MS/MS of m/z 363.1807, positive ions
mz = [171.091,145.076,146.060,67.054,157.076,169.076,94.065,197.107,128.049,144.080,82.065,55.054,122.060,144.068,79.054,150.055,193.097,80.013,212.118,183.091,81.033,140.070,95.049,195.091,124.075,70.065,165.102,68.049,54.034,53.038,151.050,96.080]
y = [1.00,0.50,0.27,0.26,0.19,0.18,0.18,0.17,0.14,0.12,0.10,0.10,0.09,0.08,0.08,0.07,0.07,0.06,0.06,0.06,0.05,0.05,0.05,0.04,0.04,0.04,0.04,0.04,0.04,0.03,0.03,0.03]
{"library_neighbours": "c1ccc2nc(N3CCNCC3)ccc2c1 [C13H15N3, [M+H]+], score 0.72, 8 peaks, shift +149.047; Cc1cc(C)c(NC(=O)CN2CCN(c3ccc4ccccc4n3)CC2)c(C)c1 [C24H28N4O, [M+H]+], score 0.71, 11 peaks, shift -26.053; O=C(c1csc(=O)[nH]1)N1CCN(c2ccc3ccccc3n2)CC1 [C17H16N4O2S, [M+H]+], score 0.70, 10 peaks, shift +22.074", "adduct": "[M+H]+", "formula": "C21H22N4O2", "smiles": "O=C(c1onc2c1CCCC2)N1CCN(c2ccc3ccccc3n2)CC1", "instrument": "Orbitrap ID-X", "collision_energy": "60% (normalized)"}
